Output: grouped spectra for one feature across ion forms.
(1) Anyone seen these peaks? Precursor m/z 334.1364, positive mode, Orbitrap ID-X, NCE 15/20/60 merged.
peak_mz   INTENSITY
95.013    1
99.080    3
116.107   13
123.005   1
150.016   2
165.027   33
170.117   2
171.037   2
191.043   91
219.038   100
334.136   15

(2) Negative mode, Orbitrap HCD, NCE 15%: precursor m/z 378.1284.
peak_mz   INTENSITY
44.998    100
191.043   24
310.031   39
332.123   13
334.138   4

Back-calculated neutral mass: 333.1291 from 334.1364 as [M+H]+, 333.1302 from 378.1284 as [M+HCOO]-.
{"formula": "C14H18F3N3O3", "fragments": "from the [M+HCOO]- precursor, 334.138 C14H19F3N3O3-; 332.123 C14H17F3N3O3-", "smiles": "CC(C(=O)NCC1CCOCC1)n1nc(C(F)(F)F)ccc1=O"}
